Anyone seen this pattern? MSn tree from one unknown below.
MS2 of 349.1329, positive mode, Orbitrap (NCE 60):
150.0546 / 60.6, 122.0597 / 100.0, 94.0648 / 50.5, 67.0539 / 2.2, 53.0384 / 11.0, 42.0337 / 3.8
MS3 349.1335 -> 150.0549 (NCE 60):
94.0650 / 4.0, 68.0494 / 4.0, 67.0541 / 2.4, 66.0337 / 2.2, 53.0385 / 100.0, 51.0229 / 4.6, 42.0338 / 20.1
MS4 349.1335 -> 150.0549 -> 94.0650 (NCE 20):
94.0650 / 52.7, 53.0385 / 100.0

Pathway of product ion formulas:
C16H21N4O3S+ -(C8H13N3OS)-> C8H8NO2+ -(C2O2)-> C6H8N+
Q: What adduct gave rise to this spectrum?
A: [M+H]+
Q: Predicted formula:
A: C16H20N4O3S
Q: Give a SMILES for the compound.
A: Cc1nc(C2CC2)oc1C(=O)Nc1nc(CN2CCOCC2)cs1
